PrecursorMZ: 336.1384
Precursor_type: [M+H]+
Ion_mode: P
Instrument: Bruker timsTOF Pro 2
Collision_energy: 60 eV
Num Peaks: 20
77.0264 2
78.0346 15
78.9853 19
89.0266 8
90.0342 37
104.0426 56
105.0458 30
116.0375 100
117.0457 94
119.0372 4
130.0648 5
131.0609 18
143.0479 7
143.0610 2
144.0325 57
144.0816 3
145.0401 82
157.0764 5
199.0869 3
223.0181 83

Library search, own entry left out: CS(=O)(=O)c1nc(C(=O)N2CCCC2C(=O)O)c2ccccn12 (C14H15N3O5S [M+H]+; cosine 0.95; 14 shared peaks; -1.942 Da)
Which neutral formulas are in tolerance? C12H24ClF2NO5 (0.0 ppm), C16H21N3O3S (+2.3 ppm), C15H26ClNO3S (-3.2 ppm); 60 CHNOPSFCl formulas within 10 ppm
What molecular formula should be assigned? C16H21N3O3S
Precursor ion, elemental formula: C16H22N3O3S+
Does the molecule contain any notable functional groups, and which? amide; sulfone; pyridine; imidazole
Structure, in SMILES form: CCCN(CC1CC1)C(=O)c1nc(S(C)(=O)=O)n2ccccc12
Proper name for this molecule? N-(cyclopropylmethyl)-3-methanesulfonyl-N-propylimidazo[1,5-a]pyridine-1-carboxamide
